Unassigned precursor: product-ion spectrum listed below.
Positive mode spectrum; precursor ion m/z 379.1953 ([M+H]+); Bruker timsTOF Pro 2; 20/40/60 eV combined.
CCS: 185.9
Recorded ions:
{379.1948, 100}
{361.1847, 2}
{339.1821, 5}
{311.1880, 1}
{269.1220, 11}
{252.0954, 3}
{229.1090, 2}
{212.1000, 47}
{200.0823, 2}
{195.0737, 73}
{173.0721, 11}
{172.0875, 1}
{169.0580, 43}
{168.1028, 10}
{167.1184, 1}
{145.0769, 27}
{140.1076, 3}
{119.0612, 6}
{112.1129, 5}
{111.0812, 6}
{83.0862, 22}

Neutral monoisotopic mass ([M+H]+): 379.1953 - 1.0073 = 378.1880 Da
Taking C19H24F2N4O2 from the 70 candidates at 10 ppm (+3.4 ppm error, RDBE 9).
Formulas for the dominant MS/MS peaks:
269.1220 C12H15F2N4O+, loss of C7H10O
212.1000 C10H12F2N3+, loss of C9H13NO2
195.0737 C10H9F2N2+, loss of C9H16N2O2
169.0580 C8H7F2N2+, loss of C11H18N2O2
168.1028 C9H14NO2+, loss of C10H11F2N3
111.0812 C7H11O+, loss of C12H14F2N4O
83.0862 C6H11+, loss of C13H14F2N4O2
Answer: C19H24F2N4O2, CC(NC(=O)CNC(=O)C1CCCCC1)c1nc2ccccc2n1C(F)F
